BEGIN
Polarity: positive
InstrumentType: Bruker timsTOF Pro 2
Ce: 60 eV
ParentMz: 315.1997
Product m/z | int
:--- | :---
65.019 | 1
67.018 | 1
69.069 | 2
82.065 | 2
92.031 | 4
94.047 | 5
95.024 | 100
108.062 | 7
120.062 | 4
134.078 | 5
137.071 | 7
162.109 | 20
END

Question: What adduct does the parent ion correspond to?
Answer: [M+H]+
Question: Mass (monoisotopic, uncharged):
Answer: 314.1918
Question: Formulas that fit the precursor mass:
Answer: C15H24F2N4O (+1.9 ppm), C18H23FN4 (+5.6 ppm), C14H26N4O4 (-9.5 ppm); 17 CHNOPSFCl formulas within 10 ppm
Question: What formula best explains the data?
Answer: C15H24F2N4O
Question: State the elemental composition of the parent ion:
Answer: C15H25F2N4O+
Question: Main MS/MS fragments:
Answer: 162.109 C8H14F2N+; 108.062 C4H8F2N+; 95.024 C4H3N2O+
Question: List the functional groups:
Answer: amide; tertiary amine; piperidine; pyrazole
Question: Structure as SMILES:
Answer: CC(C)n1ccc(C(=O)NCC2CCN(CC(F)F)CC2)n1
